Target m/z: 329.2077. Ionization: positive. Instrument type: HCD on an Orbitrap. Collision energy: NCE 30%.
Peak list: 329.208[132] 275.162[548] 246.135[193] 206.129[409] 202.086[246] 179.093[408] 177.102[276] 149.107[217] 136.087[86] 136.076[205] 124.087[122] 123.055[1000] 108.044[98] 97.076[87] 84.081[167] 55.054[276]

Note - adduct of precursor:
[M+H]+
Monoisotopic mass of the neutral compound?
328.2012
Which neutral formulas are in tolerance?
C22H26F2 (+0.5 ppm), C16H28N2O5 (+1.8 ppm), C17H24N6O (-2.2 ppm), C19H27F3O (-3.0 ppm), C19H33ClS (+3.9 ppm); 13 CHNOPSFCl formulas within 5 ppm
Molecular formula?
C17H24N6O
Fragment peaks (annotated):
275.162 C13H19N6O+, 206.129 C11H16N3O+, 179.093 C8H11N4O+, 123.055 C6H7N2O+, 55.054 C4H7+
Is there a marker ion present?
84.081 = tetrahydropyridinium (piperidine type)
Which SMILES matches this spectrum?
CCn1nccc1C(=O)N1CCCCC1c1nncn1CC1CC1
Best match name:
2-[4-(CYCLOPROPYLMETHYL)-4H-1,2,4-TRIAZOL-3-YL]-1-(1-ETHYL-1H-PYRAZOLE-5-CARBONYL)PIPERIDINE
